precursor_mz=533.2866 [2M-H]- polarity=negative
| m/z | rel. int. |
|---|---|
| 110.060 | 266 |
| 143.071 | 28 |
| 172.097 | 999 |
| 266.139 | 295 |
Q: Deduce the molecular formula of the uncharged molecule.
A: C14H21NO4
Q: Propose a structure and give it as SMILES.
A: N(CC(C(=O)O)C1CCOCC1)C(=O)C=C1CCC1
Q: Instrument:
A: Bruker timsTOF Pro 2
Q: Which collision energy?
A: 60 eV
Q: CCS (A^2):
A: 230.2
